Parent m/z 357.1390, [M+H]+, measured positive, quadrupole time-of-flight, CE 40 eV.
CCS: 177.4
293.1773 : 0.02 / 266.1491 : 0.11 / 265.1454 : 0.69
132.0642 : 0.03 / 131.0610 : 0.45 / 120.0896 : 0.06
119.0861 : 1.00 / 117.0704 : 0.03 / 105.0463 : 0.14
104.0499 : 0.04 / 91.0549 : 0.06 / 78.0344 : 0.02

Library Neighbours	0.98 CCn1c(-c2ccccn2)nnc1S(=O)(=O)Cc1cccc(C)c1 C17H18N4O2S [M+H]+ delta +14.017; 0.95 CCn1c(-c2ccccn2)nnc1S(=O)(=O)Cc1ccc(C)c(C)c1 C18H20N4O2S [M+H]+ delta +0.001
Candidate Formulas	C18H20N4O2S (+2.9 ppm), C20H18F2N2O2 (-5.4 ppm), C11H22F5N2O3P (+8.2 ppm); 84 CHNOPSFCl formulas within 10 ppm
Formula	C18H20N4O2S
Fragments	119.0861 C9H11+; 91.0549 C7H7+
Rdbe	11
Groups	sulfone, benzene ring, pyridine
Smiles	CCn1c(-c2ccccn2)nnc1S(=O)(=O)Cc1cc(C)cc(C)c1
